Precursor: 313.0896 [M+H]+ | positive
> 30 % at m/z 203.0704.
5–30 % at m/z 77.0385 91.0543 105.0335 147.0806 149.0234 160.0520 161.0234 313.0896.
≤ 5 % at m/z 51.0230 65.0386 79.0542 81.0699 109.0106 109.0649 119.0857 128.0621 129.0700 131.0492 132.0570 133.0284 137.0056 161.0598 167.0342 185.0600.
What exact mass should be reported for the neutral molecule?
312.0820
MolecularFormula:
C18H16O3S
Q: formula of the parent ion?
C18H17O3S+
Structural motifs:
ketone, phenol, benzene ring, thiophene
Substance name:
SYP-5
Elucidated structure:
CC1(C)C=Cc2c(ccc(C(=O)C=Cc3cccs3)c2O)O1
MS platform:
Orbitrap ID-X, MSn scans merged into one pseudo-MS2
Energy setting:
merged NCE 20/30/40/60
